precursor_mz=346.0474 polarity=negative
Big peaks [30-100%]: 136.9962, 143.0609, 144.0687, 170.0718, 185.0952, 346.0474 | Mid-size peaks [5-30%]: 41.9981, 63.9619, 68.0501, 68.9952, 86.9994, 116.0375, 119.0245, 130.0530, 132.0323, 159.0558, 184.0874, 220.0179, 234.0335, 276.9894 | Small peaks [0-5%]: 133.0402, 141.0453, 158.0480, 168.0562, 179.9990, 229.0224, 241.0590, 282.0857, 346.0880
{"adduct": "[M-H]-", "neutral_mass": "347.0551", "candidate_formulas": "C9H11F2N9S2 (0.0 ppm), C13H12F3N3O3S (-1.4 ppm), C10H13N5O7S (+3.2 ppm), C13H15ClF5NS (+3.7 ppm), C9H15ClFN3O8 (+4.3 ppm); 52 CHNOPSFCl formulas within 5 ppm", "formula": "C13H12F3N3O3S", "fragments": "220.0179 C9H6N3O2S-, 136.9962 C3F3N2O-, 116.0375 C7H4N2-, 68.9952 CF3-, 63.9619 O2S-", "smiles": "CC1(NS(=O)(=O)c2ccc(-c3noc(C(F)(F)F)n3)cc2)CC1", "instrument": "Orbitrap ID-X", "collision_energy": "NCE 20/30/60 merged"}
